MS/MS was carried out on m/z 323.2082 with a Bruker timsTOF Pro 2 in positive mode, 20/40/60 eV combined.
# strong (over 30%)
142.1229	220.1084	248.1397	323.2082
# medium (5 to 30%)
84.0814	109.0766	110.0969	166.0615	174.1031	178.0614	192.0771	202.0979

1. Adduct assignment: [M+H]+
2. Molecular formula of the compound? C16H26N4O3
3. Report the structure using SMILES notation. CCOC(=O)c1cnc(NC2CCCN(CCOC)C2)nc1C
